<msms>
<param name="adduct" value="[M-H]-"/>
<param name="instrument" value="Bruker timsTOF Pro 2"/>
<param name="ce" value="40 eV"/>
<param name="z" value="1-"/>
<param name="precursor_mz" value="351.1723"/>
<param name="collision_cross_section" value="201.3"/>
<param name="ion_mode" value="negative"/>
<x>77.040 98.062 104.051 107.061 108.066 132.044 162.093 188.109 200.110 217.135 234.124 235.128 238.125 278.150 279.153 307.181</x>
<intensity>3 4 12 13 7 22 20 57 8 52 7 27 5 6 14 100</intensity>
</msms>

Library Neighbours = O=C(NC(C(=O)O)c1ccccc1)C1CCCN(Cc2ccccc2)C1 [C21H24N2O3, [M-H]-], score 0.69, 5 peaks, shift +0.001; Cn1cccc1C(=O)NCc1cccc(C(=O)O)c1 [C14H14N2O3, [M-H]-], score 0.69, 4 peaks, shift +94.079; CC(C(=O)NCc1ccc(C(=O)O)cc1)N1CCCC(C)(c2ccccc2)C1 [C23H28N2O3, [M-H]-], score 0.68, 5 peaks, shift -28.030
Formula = C21H24N2O3
Precursor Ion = C21H23N2O3-
Neutral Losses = CO2 (carbon dioxide) to 307.181
Rdbe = 11
Smiles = O=C(O)c1ccc(CNC(=O)C2CCCN(Cc3ccccc3)C2)cc1
